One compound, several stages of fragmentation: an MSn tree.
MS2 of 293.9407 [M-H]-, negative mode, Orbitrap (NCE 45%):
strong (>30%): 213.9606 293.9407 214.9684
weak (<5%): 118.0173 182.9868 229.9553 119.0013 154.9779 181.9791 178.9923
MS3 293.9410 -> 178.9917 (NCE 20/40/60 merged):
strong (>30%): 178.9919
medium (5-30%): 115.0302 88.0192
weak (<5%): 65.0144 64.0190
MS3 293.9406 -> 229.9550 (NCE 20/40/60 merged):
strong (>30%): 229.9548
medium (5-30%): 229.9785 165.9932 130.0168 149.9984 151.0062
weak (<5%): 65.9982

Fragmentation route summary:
C7H5ClN3O4S2- -(ClH2NO2S)-> C7H3N2O2S-
Formula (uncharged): C7H6ClN3O4S2
Assigned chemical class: Organoheterocyclic compounds > Thiadiazines > Benzothiadiazines
Write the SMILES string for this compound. NS(=O)(=O)c1cc2c(cc1Cl)NC=NS2(=O)=O
Common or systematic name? chlorothiazide
